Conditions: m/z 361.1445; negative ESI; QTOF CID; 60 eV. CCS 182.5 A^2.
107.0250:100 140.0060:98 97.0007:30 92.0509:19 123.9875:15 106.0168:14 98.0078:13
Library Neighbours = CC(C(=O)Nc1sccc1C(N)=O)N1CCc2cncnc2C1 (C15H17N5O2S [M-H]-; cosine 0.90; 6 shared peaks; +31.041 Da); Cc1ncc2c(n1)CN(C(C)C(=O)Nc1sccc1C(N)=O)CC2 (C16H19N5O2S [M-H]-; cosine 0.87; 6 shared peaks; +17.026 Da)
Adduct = [M-H]-
Formula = C16H22N6O2S
Precursor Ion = C16H21N6O2S-
Smiles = CC(C(=O)Nc1sccc1C(N)=O)N1CCC(Cn2ccnn2)CC1
